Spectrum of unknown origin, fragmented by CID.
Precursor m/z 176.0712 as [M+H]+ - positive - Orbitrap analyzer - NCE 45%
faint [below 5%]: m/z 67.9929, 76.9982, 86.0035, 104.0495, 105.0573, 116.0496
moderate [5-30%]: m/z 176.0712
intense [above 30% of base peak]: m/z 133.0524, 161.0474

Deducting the [M+H]+ adduct from the precursor gives 176.0712 - 1.0073 = 175.0639 Da.
5 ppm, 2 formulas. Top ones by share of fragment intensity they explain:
C7H10FNO3 -3.1 ppm, 2%
C10H9NO2 +3.4 ppm, 95%
Checked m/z 133.0524 again - fits C8H7NO+ under C10H9NO2, nothing fits under C7H10FNO3.
Most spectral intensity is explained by C10H9NO2; it sits at +3.4 ppm with RDBE 7.
Interpretation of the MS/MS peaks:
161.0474 C9H7NO2+, loss of a methyl radical (CH3)
133.0524 C8H7NO+, loss of C2H3O
Q: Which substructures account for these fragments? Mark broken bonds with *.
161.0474 *Oc1c[nH]c(=O)c2ccccc12
The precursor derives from 4-methoxy-2h-isoquinolin-1-one (C10H9NO2), SMILES COc1c[nH]c(=O)c2ccccc12.
Is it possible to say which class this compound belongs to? Isoquinolines and derivatives / Isoquinolones and derivatives
